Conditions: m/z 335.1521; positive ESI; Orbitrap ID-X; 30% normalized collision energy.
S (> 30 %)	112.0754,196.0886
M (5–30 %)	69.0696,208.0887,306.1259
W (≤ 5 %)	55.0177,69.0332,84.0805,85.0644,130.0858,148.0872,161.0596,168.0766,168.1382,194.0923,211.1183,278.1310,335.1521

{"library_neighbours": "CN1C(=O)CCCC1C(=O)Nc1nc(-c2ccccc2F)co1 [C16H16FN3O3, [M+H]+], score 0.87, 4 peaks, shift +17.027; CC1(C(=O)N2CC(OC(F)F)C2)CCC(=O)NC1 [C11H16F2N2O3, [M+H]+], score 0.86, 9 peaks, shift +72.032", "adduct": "[M+H]+", "formula": "C18H23ClN2O2", "diagnostic_ions": "84.0805 = tetrahydropyridinium (piperidine type)", "groups": "amide; lactam; benzene ring; piperidine; aryl chloride", "smiles": "CC1(C(=O)N2CCC(c3cccc(Cl)c3)CC2)CCC(=O)NC1"}
